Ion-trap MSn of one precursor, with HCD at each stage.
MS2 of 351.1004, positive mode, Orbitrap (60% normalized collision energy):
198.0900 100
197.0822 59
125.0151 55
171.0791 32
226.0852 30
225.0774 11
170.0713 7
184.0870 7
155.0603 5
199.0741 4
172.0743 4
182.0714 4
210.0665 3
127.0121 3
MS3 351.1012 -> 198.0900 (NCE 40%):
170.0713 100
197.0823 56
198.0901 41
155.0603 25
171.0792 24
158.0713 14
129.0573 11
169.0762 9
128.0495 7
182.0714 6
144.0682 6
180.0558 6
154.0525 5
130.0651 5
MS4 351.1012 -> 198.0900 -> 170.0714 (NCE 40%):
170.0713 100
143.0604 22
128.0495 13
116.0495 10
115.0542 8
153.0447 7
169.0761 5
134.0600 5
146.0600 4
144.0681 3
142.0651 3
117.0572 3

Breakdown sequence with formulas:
C19H16ClN4O+ -(C8H6ClO)-> C11H10N4+ -(CH2N)-> C10H8N3+
adduct: [M+H]+
formula: C19H15ClN4O
smiles: Nc1n[nH]c2cc(-c3ccc(=O)n(Cc4cccc(Cl)c4)c3)ccc12
